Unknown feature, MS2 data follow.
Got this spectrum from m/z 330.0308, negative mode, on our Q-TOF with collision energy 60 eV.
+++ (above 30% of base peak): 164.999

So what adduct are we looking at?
[M-H]-
Monoisotopic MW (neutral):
331.0378
Assign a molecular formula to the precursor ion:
C14H14Cl2NO4-
Note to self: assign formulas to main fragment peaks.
164.999 C8H4ClNO-
Give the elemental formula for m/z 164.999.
C8H4ClNO-
Interpret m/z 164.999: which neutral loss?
C6H10ClO3
Give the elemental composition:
C14H15Cl2NO4
Degrees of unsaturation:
7
Functional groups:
carboxylic acid; amide; benzene ring; aryl chloride
Suggested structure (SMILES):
O=C(O)CN(C(=O)c1cc(Cl)cc(Cl)c1)C1CCOCC1
